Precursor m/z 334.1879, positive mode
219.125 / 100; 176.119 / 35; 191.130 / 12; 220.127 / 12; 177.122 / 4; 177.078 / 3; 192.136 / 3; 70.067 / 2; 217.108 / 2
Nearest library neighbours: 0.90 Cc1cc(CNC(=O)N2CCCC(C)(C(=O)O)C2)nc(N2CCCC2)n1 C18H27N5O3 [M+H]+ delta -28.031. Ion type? [M+H]+. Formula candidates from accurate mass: C16H23N5O3 (+1.6 ppm), C11H21F2N9O (-9.3 ppm), C13H24F5N3O (-10.0 ppm); 23 CHNOPSFCl formulas within 10 ppm. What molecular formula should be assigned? C16H23N5O3. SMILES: C(NC(=O)N1CCC(C(=O)O)C1)c1cc(C)nc(N2CCCC2)n1. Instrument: Bruker timsTOF Pro 2. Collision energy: 40 eV. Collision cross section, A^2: 181.9.
